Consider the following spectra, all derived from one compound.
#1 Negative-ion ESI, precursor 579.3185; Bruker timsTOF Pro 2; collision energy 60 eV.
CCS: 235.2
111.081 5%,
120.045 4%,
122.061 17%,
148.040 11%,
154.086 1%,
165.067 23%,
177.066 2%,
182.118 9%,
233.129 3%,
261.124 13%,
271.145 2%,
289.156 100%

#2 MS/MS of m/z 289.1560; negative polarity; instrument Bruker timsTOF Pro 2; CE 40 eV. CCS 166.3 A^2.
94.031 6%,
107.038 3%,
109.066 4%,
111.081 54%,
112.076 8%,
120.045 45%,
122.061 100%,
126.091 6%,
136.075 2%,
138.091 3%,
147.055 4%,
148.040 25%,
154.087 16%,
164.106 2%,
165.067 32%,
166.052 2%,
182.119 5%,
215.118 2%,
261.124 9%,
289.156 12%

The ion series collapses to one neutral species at 290.1629 from 579.3185 as [2M-H]-; 290.1633 from 289.1560 as [M-H]-.
{"formula": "C16H22N2O3", "fragments": "from the [2M-H]- precursor, 289.156 C16H21N2O3-, 261.124 C14H17N2O3-, 165.067 C8H9N2O2-, 148.040 C8H6NO2-, 122.061 C7H8NO-", "smiles": "OC1CCN(C(=O)CCc2ccc(=O)[nH]c2)C12CCCC2"}
